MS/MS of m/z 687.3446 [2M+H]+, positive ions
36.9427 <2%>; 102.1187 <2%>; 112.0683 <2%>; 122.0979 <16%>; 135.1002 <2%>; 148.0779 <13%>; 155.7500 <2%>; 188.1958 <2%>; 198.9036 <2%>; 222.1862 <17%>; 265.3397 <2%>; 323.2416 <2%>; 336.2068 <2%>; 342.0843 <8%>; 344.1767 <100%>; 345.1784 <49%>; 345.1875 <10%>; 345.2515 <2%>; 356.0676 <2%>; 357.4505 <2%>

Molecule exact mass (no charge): 343.1696
What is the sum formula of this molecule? C19H22FN3O2
Structure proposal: CN(C)c1ccc(C(=O)Nc2cc(F)cc(N3CCOCC3)c2)cc1
Proper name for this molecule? 4-(dimethylamino)-N-[3-fluoro-5-(morpholin-4-yl)phenyl]benzamide
MS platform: Bruker timsTOF Pro 2
Energy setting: 40 eV
Collision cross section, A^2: 256.0
